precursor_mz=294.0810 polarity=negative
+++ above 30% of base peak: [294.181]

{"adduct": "[M+Cl]-", "candidate_formulas": "C6H18FN5O3S (+0.6 ppm), C14H14FN3O (-1.9 ppm), C16H18ClN (-4.5 ppm); 7 CHNOPSFCl formulas within 5 ppm", "formula": "C14H14FN3O", "instrument": "Orbitrap ID-X", "collision_energy": "stepped or merged NCE 15/20/60"}
